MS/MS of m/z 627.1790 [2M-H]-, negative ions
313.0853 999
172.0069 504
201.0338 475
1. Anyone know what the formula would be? C13H18N2O5S
2. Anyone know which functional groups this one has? carboxylic acid; methoxy; sulfonamide; pyridine
3. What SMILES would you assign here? COc1cncc(S(=O)(=O)N(C)C2(C(=O)O)CCCC2)c1
4. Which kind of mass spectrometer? Bruker timsTOF Pro 2
5. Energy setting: 40 eV
6. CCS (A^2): 231.9
